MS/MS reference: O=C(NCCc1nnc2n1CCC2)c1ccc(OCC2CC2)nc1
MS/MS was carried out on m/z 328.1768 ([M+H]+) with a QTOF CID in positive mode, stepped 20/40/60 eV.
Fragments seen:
above 30% of base peak at m/z 136.0877 [C7H10N3+] / 328.1772 [C17H22N5O2+].
5-30% at m/z 94.0294 [C5H4NO+] / 108.0561 [C5H6N3+] / 122.0243 [C6H4NO2+] / 153.1139 [C7H13N4+] / 176.0712 [C10H10NO2+] / 190.1339 / 274.1299 [C13H16N5O2+].
below 5% at m/z 124.0872 [C6H10N3+] / 310.1664 [C17H20N5O+].
